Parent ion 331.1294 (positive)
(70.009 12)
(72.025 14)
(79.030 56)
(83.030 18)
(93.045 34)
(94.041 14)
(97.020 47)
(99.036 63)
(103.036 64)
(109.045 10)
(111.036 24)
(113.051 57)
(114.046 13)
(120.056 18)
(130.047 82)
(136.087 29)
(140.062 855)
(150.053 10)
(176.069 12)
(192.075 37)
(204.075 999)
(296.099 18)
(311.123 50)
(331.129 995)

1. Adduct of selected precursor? [M+H]+
2. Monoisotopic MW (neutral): 330.1216
3. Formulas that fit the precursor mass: C13H14F4N6 (+1.6 ppm), C20H17F3O (-3.1 ppm), C15H23O6P (-3.3 ppm), C17H18F4O2 (-6.6 ppm); 64 CHNOPSFCl formulas within 10 ppm
4. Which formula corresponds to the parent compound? C13H14F4N6
5. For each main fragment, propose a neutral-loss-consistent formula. 311.123 C13H14F3N6+, 204.075 C8H9F3N3+, 192.075 C7H9F3N3+, 140.062 C6H7FN3+, 103.036 C5H5F2+, 99.036 C4H4FN2+, 97.020 C4H2FN2+, 79.030 C4H3N2+
6. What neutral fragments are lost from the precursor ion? FH (hydrogen fluoride) to 311.123
7. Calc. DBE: 8
8. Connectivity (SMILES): CN(Cc1nnc2n1CC(C(F)(F)F)CC2)c1nccnc1F
9. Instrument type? Bruker timsTOF Pro 2
10. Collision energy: stepped 20/40/60 eV
11. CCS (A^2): 166.4
